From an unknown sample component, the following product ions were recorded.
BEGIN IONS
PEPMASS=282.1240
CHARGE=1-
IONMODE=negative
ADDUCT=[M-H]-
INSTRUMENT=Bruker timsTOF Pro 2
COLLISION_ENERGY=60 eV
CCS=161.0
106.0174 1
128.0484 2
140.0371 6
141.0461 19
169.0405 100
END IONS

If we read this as [M-H]-, the neutral should be 282.1240 + 1.0073 = 283.1313 Da.
Mass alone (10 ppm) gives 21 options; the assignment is C16H17N3O2, error -2.8 ppm, RDBE 10.
Reading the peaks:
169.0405 C10H5N2O-, loss of C6H11NO
141.0461 C9H5N2-, loss of C7H11NO2
140.0371 C9H4N2-, loss of C7H12NO2
Q: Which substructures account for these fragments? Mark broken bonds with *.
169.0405 *n1cc(C#N)c2ccccc2c1=O
Record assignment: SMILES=CC(C)CNC(=O)Cn1cc(C#N)c2ccccc2c1=O; formula=C16H17N3O2
